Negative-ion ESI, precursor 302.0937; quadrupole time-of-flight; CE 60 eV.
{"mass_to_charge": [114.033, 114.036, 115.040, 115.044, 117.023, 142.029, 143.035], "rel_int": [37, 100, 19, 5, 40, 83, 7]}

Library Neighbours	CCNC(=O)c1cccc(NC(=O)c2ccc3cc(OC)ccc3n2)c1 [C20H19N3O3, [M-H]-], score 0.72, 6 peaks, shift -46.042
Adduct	[M-H]-
Candidate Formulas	C18H13N3O2 (+0.7 ppm), C8H22N3O5PS (-2.6 ppm), C14H9N9 (+9.5 ppm); 45 CHNOPSFCl formulas within 10 ppm
Formula	C18H13N3O2
Fragments	142.029 C9H4NO-; 117.023 C7H3NO-; 115.044 C8H5N-; 114.036 C8H4N-
Smiles	COc1ccc2nc(C(=O)Nc3ccc(C#N)cc3)ccc2c1
